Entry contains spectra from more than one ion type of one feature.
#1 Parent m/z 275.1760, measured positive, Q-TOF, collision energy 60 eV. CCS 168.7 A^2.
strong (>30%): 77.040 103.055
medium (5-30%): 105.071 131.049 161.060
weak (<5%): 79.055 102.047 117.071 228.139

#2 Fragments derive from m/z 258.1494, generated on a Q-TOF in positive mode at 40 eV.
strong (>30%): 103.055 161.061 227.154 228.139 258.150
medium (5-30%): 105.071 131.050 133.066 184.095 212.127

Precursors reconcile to 274.1687 from 275.1760 as [M+H]+; 274.1687 from 258.1494 as [M+H-NH3]+.
1. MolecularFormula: C16H22N2O2
2. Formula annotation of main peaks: from the [M+H]+ precursor, 161.060 C10H9O2+; 131.049 C9H7O+; 105.071 C8H9+; 103.055 C8H7+; 77.040 C6H5+
3. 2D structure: NCC1CCCCN1C(=O)c1cccc2c1CCOC2
4. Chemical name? 1-[1-(3,4-dihydro-1H-2-benzopyran-5-carbonyl)piperidin-2-yl]methanamine
